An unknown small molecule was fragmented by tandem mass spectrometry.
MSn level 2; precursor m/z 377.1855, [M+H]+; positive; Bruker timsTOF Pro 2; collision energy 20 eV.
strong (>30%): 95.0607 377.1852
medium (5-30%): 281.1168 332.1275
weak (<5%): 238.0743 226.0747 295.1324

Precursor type [M+H]+; M(neutral) = 377.1855 - 1.0073 = 376.1782 Da.
Tolerance 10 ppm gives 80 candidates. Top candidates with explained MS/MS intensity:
C13H22F2N8O3 -0.2 ppm, 100%
C11H24F4N8S +0.4 ppm, 100%
C18H25ClN6O +1.0 ppm, 100%
C23H24N2O3 -1.2 ppm, 100%
Product-ion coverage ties C18H25ClN6O with C23H24N2O3; formula assigned as C18H25ClN6O (+1.0 ppm, RDBE 9).
Consistent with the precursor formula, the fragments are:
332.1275 C16H19ClN5O+, loss of dimethylamine or ethylamine (C2H7N)
281.1168 C13H18ClN4O+, loss of C5H8N2
238.0743 C11H13ClN3O+, loss of C7H13N3
95.0607 C5H7N2+, loss of C13H19ClN4O
Substructure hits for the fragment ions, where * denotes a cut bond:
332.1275 *C(=O)c1cnc(N2CCCN(Cc3cnn(C)c3)CC2)c(Cl)c1
281.1168 *N1CCCN(c2ncc(C(=O)N(C)C)cc2Cl)CC1
95.0607 *Cc1cnn(C)c1
Answer: C18H25ClN6O, CN(C)C(=O)c1cnc(N2CCCN(Cc3cnn(C)c3)CC2)c(Cl)c1
